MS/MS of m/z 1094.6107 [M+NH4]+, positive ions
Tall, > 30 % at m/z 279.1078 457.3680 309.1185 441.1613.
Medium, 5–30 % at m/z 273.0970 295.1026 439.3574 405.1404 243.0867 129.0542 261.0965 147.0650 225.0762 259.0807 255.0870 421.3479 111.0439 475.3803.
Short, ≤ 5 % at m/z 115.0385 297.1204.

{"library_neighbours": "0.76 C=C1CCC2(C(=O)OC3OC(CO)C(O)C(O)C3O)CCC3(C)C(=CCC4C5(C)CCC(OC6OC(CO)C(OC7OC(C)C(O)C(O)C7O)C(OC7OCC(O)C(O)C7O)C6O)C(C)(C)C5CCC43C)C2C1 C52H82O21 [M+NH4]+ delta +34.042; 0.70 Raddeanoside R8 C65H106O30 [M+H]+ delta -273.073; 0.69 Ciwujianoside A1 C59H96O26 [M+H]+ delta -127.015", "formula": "C53H88O22", "class": "Prenol lipids / Triterpenoids", "np_class": "Terpenoids > Triterpenoids > Oleanane triterpenoids", "smiles": "CC1OC(OC2C(OC3COC(OC4CCC5(C)C(CCC6(C)C5CCC57OCC8(CCC(C)(CO)CC85)C(O)CC67C)C4(C)C)C(OC4OC(CO)C(O)C(O)C4O)C3O)OC(CO)C(O)C2O)C(O)C(O)C1O", "name": "ardisicrenoside A", "reported_from": "Ardisia japonica, Ardisia crenata and others", "instrument": "Orbitrap ID-X", "collision_energy": "15% (normalized)"}
